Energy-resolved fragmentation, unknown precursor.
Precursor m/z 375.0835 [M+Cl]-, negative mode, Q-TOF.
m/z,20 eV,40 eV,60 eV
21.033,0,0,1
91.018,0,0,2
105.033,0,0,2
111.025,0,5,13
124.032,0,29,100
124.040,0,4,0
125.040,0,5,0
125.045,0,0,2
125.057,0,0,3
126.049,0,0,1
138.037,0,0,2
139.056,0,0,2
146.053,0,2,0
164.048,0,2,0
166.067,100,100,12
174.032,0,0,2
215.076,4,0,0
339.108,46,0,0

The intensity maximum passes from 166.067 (C9H9FNO-) at low energy to 124.032 (C5H3FN3-) at high energy.
FORMULA: C15H15F3N4O2
SMILES: c1nn(C)c(C(F)F)c1NC(=O)N1CCOc2cccc(F)c2C1
